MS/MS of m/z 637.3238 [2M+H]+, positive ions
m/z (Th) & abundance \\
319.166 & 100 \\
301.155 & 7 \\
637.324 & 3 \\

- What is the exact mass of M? 318.1580
- Neutral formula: C17H22N2O4
- Exam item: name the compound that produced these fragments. 3-[(1-methyl-5-oxopyrrolidin-3-yl)formamido]-2-[(3-methylphenyl)methyl]propanoic acid
- Annotated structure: Cc1cccc(CC(CNC(=O)C2CC(=O)N(C)C2)C(=O)O)c1
- Which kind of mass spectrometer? Bruker timsTOF Pro 2
- Energy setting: 20 eV
- Collision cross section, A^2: 243.4
